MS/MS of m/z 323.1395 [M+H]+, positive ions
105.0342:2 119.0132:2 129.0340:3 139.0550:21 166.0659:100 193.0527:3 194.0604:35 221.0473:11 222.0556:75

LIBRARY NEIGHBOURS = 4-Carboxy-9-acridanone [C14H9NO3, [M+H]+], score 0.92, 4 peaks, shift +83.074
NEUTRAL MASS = 322.1317
FORMULA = C19H18N2O3
FRAGMENTS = 222.0556 C14H8NO2+; 221.0473 C14H7NO2+; 194.0604 C13H8NO+; 166.0659 C12H8N+
SMILES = CC1COCCN1C(=O)c1ccc2noc(-c3ccccc3)c2c1
INSTRUMENT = Bruker timsTOF Pro 2
COLLISION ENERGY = 40 eV
CCS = 180.1
